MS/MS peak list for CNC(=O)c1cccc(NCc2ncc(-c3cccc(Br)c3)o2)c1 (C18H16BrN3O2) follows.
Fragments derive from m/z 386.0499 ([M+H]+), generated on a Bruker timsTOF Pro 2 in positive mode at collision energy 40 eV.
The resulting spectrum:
intense (above 30% of base peak) at m/z 180.9655.
moderate (5-30%) at m/z 102.0472, 235.9714.
faint (below 5%) at m/z 144.0688, 248.0943, 327.0140, 355.0089.
Collision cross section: 185.8
